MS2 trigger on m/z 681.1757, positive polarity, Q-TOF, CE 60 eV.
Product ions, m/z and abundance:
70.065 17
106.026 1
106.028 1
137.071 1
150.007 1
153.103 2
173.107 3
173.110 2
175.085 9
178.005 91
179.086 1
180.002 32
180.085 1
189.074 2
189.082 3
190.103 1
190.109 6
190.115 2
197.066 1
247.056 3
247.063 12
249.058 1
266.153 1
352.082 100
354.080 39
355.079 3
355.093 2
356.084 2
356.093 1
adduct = [2M+Na]+
formula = C17H16ClN3O2
smiles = Cc1cc(C2CCCN2C(=O)c2cc3cc(Cl)ccc3[nH]2)no1
